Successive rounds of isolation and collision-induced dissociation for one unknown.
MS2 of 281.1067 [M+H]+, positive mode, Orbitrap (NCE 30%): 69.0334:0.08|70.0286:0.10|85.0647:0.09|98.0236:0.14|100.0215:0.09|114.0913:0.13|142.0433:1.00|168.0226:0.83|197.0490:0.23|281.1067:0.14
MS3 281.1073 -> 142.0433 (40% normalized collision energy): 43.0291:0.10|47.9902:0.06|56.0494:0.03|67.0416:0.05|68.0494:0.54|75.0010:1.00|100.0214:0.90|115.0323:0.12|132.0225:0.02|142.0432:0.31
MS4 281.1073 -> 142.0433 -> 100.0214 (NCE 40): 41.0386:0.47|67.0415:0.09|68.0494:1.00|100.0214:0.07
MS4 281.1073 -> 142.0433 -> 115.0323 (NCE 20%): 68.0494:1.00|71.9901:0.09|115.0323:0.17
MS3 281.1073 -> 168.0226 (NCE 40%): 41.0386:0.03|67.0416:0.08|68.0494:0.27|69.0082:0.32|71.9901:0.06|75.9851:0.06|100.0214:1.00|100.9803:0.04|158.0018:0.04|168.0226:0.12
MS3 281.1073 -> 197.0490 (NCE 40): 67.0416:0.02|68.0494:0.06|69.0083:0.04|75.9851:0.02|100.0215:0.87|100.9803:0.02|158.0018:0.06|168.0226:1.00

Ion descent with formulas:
C12H17N4O2S+ -(C7H9NO2)-> C5H8N3S+ -(CH2N2)-> C4H6NS+
C12H17N4O2S+ -(C7H9NO2)-> C5H8N3S+ -(CHN)-> C4H7N2S+
C12H17N4O2S+ -(C6H11NO)-> C6H6N3OS+
C12H17N4O2S+ -(C5H8O)-> C7H9N4OS+
Question: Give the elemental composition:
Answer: C12H16N4O2S
Question: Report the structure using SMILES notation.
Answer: O=C(Nc1nc(C2CC2)ns1)N1CCC2(O)CC2C1
